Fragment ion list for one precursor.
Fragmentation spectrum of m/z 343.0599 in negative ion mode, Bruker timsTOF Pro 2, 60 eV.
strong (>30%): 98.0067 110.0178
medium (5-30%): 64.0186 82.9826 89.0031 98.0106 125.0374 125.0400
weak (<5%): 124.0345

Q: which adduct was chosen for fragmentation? [M-H]-. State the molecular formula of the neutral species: C14H17FN2O3S2. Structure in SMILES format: s1c(C)cnc1C(C)(C)NS(=O)(=O)c1ccc(F)c(OC)c1.
